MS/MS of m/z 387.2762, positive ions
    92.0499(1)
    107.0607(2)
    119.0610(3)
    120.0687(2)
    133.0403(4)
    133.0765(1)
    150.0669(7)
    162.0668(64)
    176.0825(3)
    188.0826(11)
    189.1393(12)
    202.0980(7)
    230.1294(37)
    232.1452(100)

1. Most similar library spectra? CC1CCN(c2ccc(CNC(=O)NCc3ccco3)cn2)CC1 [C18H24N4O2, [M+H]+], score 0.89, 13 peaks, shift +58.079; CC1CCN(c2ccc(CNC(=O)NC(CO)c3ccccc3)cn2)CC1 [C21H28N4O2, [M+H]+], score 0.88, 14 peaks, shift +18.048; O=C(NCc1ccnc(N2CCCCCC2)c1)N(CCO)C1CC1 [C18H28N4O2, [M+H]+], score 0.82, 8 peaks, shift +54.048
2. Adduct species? [M+H]+
3. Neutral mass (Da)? 386.2682
4. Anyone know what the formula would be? C22H34N4O2
5. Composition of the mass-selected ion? C22H35N4O2+
6. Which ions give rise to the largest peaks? 232.1452 C13H18N3O+; 230.1294 C13H16N3O+; 202.0980 C11H12N3O+; 189.1393 C12H17N2+; 188.0826 C10H10N3O+; 162.0668 C8H8N3O+; 150.0669 C7H8N3O+; 133.0403 C7H5N2O+
7. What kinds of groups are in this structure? urea, pyridine, piperidine
8. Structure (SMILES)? O1CCN(C(=O)NCc2ccc(N3CCC(C)CC3)nc2)CC2(CCCC2)C1
9. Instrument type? Bruker timsTOF Pro 2
10. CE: 60 eV
11. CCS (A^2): 202.0
